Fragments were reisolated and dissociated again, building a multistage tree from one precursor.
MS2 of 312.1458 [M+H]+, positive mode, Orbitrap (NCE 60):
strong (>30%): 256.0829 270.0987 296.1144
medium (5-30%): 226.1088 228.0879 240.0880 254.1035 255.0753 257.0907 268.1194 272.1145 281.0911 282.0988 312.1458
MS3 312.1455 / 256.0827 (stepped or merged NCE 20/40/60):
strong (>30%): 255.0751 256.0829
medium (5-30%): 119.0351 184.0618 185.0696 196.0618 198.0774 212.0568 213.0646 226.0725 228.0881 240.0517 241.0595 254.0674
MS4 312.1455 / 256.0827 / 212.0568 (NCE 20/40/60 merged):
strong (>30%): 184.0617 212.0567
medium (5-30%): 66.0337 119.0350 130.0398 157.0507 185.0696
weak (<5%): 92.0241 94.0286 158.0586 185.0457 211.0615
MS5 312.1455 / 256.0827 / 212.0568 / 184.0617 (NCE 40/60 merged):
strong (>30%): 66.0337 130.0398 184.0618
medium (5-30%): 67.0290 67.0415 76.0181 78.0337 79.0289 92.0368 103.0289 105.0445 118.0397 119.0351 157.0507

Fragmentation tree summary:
C16H18N5O2+, minus C4H8 gives C12H10N5O2+
formula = C16H17N5O2
smiles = COc1cc(Nc2ncnc3c2ncn3C2CC2)cc(OC)c1
